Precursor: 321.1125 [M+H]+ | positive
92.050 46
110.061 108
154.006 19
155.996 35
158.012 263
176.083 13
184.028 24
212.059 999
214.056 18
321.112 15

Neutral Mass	320.1040
Candidate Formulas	C8H16F4N6OS (+3.1 ppm), C15H17ClN4O2 (+3.8 ppm), C7H22Cl2N8S (-4.0 ppm); 67 CHNOPSFCl formulas within 10 ppm
Formula	C15H17ClN4O2
Smiles	Cc1cccc(OC2CCN(c3cn[nH]c(=O)c3Cl)CC2)n1
Instrument	Bruker timsTOF Pro 2
Collision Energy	stepped 20/40/60 eV
Ccs	170.4
